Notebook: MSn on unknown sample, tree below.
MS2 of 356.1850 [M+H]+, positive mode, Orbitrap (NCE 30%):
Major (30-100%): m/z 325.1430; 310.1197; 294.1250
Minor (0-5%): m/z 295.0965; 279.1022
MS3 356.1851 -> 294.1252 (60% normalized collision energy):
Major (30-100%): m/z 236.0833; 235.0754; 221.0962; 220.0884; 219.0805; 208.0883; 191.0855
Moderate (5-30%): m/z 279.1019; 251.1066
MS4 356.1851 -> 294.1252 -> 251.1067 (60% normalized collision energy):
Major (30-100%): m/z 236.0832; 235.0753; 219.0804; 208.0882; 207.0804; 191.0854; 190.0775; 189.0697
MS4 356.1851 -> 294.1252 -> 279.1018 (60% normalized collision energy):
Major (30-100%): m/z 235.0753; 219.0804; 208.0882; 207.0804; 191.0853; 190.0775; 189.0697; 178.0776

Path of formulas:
C21H26NO4+ -(C2H8NO)-> C19H18O3+ -(C2H3O)-> C17H15O2+
C21H26NO4+ -(C2H8NO)-> C19H18O3+ -(CH3)-> C18H15O3+
FORMULA: C21H25NO4
CLASS: Alkaloids and derivatives > Aporphines
NAME: Glaucine
SMILES: COc1cc2c(cc1OC)-c1c(OC)c(OC)cc3c1C(C2)N(C)CC3
REPORTED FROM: Glaucium flavum, Berberis integerrima, Berberis nummularia and others
